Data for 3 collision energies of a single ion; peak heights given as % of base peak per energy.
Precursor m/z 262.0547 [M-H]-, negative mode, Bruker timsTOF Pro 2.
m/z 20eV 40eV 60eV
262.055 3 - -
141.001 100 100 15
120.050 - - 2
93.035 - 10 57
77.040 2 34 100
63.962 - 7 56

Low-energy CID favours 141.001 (C6H5O2S-), whereas high-energy CID favours 77.040 (C6H5-).
fragments	141.001 C6H5O2S-, 93.035 C6H5O-, 77.040 C6H5-, 63.962 O2S-
formula	C13H13NO3S
smiles	Cc1ccc(NS(=O)(=O)c2ccccc2)c(O)c1
name	N-(2-hydroxy-4-methylphenyl)benzenesulfonamide
